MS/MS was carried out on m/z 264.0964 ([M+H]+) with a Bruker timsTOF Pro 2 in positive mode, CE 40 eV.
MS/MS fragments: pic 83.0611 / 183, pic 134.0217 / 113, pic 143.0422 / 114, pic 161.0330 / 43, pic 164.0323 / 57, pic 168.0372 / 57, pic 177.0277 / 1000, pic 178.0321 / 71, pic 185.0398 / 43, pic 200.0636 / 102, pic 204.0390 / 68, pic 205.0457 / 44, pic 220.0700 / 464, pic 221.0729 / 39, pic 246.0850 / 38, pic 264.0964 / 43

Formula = C10H12F3N3O2
Smiles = COc1cc(C(F)(F)F)nc(N2CCOCC2)n1
